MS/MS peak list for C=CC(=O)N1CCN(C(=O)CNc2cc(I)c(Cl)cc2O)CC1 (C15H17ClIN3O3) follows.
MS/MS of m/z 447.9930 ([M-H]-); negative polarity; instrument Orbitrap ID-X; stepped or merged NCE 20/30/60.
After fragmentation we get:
> 30 %:
126.9046 [I-], 447.9907 [C15H16ClIN3O3-]
5–30 %:
179.9855 [C8H3ClNO2-], 266.8943 [C6H3ClINO-], 279.9021 [C7H4ClINO-], 307.8967 [C8H4ClINO2-]
